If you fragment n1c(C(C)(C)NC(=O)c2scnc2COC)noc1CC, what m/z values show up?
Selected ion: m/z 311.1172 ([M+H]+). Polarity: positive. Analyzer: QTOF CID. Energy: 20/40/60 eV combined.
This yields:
69.0449:0.05 = C3H5N2+, 70.9952:0.06,
83.0605:0.16 = C4H7N2+, 86.0059:0.11 = C3H4NS+,
98.0060:0.09 = C4H4NS+, 113.0170:0.18 = C4H5N2S+,
114.0008:0.10 = C4H4NOS+, 123.0015:0.12 = C5H3N2S+,
126.0010:0.49 = C5H4NOS+, 139.0869:1.00 = C7H11N2O+,
141.0120:0.64 = C5H5N2OS+, 156.0117:0.62 = C6H6NO2S+,
158.0071:0.04, 166.0072:0.06,
173.0379:0.04 = C6H9N2O2S+, 181.0434:0.13 = C8H9N2OS+,
213.0692:0.05 = C9H13N2O2S+, 223.0650:0.19 = C9H11N4OS+,
279.0911:0.33 = C12H15N4O2S+, 311.1183:0.10 = C13H19N4O3S+
